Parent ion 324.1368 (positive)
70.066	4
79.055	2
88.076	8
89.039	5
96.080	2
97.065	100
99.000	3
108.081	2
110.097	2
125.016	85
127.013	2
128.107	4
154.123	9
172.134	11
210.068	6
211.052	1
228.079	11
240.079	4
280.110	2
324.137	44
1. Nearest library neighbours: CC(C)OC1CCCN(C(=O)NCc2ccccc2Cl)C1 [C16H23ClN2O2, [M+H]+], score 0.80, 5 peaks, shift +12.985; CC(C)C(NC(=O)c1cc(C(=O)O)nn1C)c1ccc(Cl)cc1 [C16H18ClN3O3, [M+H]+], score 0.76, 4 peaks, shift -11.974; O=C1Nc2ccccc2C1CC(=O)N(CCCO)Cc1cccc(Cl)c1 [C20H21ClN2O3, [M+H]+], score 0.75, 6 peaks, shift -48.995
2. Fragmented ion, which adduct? [M+H]+
3. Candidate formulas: C9H22N7O2PS (+0.6 ppm), C17H22ClNO3 (+2.2 ppm), C12H19F6NO2 (-7.7 ppm), C20H18FNO2 (-8.1 ppm), C11H20F2N5O2P (-8.5 ppm); 41 CHNOPSFCl formulas within 10 ppm
4. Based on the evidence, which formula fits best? C17H22ClNO3
5. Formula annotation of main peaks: 172.134 C9H18NO2+; 125.016 C7H6Cl+; 97.065 C6H9O+
6. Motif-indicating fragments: 125.016 = chlorobenzyl
7. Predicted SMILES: CC1CN(C(=O)Cc2ccccc2Cl)CC2(CCOC2C)O1
8. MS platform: Bruker timsTOF Pro 2
9. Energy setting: 20/40/60 eV combined
10. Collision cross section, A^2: 173.9
